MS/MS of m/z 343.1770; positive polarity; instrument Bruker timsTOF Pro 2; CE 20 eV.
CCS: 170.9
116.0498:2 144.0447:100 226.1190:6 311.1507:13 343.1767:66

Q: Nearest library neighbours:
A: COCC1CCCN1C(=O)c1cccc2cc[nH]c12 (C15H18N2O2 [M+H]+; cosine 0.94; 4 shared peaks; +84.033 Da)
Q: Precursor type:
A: [M+H]+
Q: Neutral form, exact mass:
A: 342.1692
Q: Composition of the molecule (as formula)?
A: C18H22N4O3
Q: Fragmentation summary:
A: 311.1507 C17H19N4O2+; 226.1190 C10H16N3O3+; 144.0447 C9H6NO+
Q: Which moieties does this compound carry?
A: amide, methoxy, urea, benzene ring, indole, piperidine
Q: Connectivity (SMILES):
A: COCCN1C(=O)NC2CN(C(=O)c3cccc4cc[nH]c34)CCC21
